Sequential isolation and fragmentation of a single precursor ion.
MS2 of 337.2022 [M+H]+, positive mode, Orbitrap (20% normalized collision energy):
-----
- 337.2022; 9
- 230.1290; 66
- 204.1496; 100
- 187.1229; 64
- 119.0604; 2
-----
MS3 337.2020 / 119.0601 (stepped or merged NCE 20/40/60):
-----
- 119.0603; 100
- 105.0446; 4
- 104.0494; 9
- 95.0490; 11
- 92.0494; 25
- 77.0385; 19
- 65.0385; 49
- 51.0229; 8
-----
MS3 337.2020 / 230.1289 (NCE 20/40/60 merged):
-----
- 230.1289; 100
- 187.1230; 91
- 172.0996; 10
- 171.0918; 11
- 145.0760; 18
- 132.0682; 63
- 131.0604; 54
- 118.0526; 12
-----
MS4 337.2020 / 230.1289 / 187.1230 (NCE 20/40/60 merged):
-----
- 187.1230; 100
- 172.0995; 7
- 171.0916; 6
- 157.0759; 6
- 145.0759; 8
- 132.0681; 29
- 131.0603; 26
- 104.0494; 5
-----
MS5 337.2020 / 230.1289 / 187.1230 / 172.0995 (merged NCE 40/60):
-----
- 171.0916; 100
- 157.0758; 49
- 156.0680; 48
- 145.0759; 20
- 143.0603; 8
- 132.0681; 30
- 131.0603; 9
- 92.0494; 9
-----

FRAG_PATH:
C20H25N4O+, minus C13H18N2O gives C7H7N2+
C20H25N4O+, minus C7H9N gives C13H16N3O+, minus CHNO gives C12H15N2+, minus CH3 gives C11H12N2+
1. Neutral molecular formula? C20H24N4O
2. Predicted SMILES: CCC(C)C(NC(=O)NCc1ccccc1)c1nc2ccccc2[nH]1
